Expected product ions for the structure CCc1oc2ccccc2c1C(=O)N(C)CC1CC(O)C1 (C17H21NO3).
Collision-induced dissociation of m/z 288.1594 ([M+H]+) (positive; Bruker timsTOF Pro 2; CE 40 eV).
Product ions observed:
strong (>30%): 173.0604
medium (5-30%): 115.0553 117.0706 158.0375
weak (<5%): 91.0550 127.0552 130.0419 145.0649
CCS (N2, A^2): 167.4
